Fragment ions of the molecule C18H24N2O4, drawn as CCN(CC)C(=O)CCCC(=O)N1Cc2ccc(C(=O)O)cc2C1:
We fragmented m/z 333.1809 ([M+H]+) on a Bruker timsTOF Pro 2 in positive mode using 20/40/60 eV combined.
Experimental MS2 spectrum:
135.045:14[C8H7O2+] 142.123:64[C8H16NO+] 170.118:98[C9H16NO2+] 172.040:10[C10H6NO2+] 190.051:65[C10H8NO3+] 232.098:89[C13H14NO3+] 260.093:100[C14H14NO4+] 333.182:10[C18H25N2O4+]
Ion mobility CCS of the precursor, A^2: 186.4
